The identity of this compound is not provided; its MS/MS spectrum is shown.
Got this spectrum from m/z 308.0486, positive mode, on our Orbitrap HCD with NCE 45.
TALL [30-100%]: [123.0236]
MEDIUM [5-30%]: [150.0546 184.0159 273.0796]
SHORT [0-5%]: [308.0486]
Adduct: [M+H]+
Precursor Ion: C15H12ClFNO3+
Fragments: 273.0796 C15H12FNO3+; 184.0159 C8H7ClNO2+; 150.0546 C8H8NO2+; 123.0236 C7H4FO+
Neutral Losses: Cl (a chlorine radical) to 273.0796
Formula: C15H11ClFNO3
Name: N-(7-chloro-2,3-dihydro-1,4-benzodioxin-6-yl)-2-fluorobenzamide
Smiles: O=C(Nc1cc2c(cc1Cl)OCCO2)c1ccccc1F
